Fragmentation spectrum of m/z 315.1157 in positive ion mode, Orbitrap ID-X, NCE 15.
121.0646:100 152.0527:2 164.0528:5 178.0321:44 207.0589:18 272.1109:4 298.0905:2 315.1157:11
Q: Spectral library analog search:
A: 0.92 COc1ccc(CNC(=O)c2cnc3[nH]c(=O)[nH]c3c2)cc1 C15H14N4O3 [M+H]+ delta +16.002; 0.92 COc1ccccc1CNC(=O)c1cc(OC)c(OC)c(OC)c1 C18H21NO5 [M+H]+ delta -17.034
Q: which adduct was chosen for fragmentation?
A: [M+H]+
Q: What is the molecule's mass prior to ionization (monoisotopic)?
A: 314.1089
Q: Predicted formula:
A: C17H18N2O2S
Q: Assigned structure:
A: CCn1c(C(=O)NCc2ccccc2OC)cc2sccc21
Q: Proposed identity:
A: 4-ETHYL-N-[(2-METHOXYPHENYL)METHYL]-4H-THIENO[3,2-B]PYRROLE-5-CARBOXAMIDE
